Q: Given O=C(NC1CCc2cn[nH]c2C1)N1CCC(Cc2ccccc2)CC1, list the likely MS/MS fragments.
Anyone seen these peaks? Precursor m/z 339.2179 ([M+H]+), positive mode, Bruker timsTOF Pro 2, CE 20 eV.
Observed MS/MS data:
ABUNDANT (above 30% of base peak): [176.144]
LESS ABUNDANT (5-30%): [121.077; 202.124; 219.150; 339.218]
